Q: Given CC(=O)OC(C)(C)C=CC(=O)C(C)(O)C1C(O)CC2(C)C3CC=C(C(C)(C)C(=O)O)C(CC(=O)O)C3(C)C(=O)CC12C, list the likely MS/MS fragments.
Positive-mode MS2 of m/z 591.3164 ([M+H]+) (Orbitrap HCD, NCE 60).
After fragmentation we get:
67.0540 : 34 (C5H7+) | 95.0489 : 29 (C6H7O+) | 105.0696 : 28 (C8H9+) | 107.0852 : 16 (C8H11+) | 111.0806 : 16 (C7H11O+) | 119.0853 : 19 (C9H11+) | 133.1008 : 19 (C10H13+) | 175.1120 : 100 (C12H15O+)
